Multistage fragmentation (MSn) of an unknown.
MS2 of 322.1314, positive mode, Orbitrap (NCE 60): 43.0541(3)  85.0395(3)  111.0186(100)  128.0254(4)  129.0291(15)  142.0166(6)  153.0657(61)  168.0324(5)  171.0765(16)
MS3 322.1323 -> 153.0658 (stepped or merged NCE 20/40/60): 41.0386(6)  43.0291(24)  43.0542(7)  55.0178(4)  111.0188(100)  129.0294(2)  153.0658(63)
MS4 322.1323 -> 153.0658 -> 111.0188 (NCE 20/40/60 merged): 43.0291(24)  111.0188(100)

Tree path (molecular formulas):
C16H21ClN3O2+ -(C9H12ClN)-> C7H9N2O2+ -(C3H6)-> C4H3N2O2+
Adduct	[M+H]+
Formula	C16H20ClN3O2
Smiles	CCCOc1nn(CCC)cc1C(=O)Nc1ccccc1Cl
